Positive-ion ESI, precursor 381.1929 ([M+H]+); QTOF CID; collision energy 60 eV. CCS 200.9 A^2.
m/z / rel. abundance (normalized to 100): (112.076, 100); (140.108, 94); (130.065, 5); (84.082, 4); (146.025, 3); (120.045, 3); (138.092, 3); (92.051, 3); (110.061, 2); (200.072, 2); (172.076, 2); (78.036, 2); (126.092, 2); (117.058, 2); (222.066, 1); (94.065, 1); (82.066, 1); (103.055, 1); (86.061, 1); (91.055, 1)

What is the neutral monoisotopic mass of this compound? 380.1848. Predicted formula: C21H24N4O3. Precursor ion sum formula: C21H25N4O3+. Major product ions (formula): 146.025 C8H4NO2+, 140.108 C8H14NO+, 120.045 C7H6NO+, 112.076 C6H10NO+, 84.082 C5H10N+. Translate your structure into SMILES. O1CCN(C2(C(=O)Nc3cccc(C(=O)Nc4ccccn4)c3)CCC2)CC1.
